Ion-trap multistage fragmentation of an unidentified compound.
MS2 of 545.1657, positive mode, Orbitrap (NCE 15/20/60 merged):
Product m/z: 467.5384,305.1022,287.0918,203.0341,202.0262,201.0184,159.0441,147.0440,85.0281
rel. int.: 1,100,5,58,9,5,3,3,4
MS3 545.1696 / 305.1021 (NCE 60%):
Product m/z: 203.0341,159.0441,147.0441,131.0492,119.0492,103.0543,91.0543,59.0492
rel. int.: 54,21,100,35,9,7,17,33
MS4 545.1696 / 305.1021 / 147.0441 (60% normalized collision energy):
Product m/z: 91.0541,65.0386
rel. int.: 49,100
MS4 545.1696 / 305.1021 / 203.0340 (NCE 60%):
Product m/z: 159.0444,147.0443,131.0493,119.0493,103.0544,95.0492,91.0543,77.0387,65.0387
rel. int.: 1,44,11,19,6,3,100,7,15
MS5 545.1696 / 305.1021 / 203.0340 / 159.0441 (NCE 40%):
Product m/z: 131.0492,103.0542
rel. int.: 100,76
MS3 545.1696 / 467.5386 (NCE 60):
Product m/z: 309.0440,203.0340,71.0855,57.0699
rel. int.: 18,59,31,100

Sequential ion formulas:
C27H29O12+, minus C11H12O6 gives C16H17O6+, minus C7H10O4 gives C9H7O2+
C27H29O12+, minus C11H12O6 gives C16H17O6+, minus C5H10O2 gives C11H7O4+, minus CO2 gives C10H7O2+
1. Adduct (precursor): [M+H-2H2O]+
2. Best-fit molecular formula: C27H32O14
3. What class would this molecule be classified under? Phenylpropanoids and polyketides > Flavonoids > Flavonoid glycosides
4. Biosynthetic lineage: Shikimates and Phenylpropanoids; Flavonoids; Flavanones
5. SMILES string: CC1OC(OCC2OC(Oc3cc(O)c4c(c3)OC(c3ccc(O)cc3)CC4=O)C(O)C(O)C2O)C(O)C(O)C1O
6. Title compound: Naringenin-7-O-rutinoside
